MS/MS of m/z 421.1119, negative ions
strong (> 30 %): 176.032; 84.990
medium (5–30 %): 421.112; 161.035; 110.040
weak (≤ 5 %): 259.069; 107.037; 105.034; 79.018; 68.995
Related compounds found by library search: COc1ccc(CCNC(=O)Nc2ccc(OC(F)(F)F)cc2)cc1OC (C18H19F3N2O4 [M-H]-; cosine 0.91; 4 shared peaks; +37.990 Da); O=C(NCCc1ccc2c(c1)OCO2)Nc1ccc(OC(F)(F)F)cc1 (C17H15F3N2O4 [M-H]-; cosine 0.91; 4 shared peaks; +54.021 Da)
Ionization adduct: [M-H]-
Exact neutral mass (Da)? 422.1202
Which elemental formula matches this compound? C19H17F3N4O4
Major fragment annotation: 84.990 CF3O-
Calc. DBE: 12
What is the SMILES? O=C(NCCCn1nc(-c2ccco2)ccc1=O)Nc1ccc(OC(F)(F)F)cc1
MS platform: Orbitrap ID-X
Energy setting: NCE 15/20/30/60 merged
